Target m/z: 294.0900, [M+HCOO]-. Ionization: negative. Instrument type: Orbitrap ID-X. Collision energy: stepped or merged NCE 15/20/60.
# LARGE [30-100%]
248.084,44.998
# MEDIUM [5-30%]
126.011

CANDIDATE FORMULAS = C13H16NO2P (-0.3 ppm), C14H16ClNO (-1.0 ppm), C12H12FN3O2 (+1.8 ppm), C9H13F2N3O3 (-2.8 ppm), C10H17FNO3P (-4.9 ppm); 7 CHNOPSFCl formulas within 5 ppm
FORMULA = C14H16ClNO
PRECURSOR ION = C15H17ClNO3-
SMILES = O=C(Nc1cccc(Cl)c1)C1C2CCCCC21
